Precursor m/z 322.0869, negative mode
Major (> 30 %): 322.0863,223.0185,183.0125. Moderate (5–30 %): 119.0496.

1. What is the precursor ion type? [M-H]-
2. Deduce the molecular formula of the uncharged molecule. C14H17N3O4S
3. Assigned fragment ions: 183.0125 C8H7O3S-, 119.0496 C8H7O-
4. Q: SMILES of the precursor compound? CC(C)(C)c1nc(NS(=O)(=O)c2ccc3c(c2)CCO3)no1
5. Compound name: N-(5-tert-butyl-1,2,4-oxadiazol-3-yl)-2,3-dihydro-1-benzofuran-5-sulfonamide
6. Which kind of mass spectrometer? Bruker timsTOF Pro 2
7. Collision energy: stepped 20/40/60 eV
8. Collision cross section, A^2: 178.7
